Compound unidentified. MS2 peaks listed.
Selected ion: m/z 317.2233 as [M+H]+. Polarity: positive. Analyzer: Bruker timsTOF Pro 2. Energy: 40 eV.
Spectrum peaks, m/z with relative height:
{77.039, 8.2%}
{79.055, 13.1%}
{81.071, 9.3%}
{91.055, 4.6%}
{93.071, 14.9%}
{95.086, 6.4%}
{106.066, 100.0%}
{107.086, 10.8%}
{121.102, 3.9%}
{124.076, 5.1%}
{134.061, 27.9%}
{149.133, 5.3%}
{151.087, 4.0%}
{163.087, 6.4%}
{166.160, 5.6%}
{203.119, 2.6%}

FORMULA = C19H28N2O2
SMILES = C1(C)CCC(O)C(C2CCCN2C(=O)c2ccc(C)c(C)n2)C1
